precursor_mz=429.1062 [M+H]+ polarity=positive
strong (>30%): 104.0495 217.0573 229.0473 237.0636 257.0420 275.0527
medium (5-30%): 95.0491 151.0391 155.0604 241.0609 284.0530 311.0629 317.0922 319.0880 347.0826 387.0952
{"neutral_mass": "428.0984", "candidate_formulas": "C17H13FN8O5 (-0.9 ppm), C22H15F3N2O4 (+1.2 ppm), C18H22FN2O5PS (+4.2 ppm); 142 CHNOPSFCl formulas within 5 ppm", "formula": "C22H15F3N2O4", "smiles": "c12ccc(OC(C)=O)c(C)c1oc(C(F)(F)F)c(-c1cnn(-c3ccccc3)c1)c2=O", "name": "8-methyl-4-oxo-3-(1-phenyl-1H-pyrazol-4-yl)-2-(trifluoromethyl)-4H-chromen-7-yl acetate", "instrument": "Orbitrap ID-X", "collision_energy": "NCE 60%"}
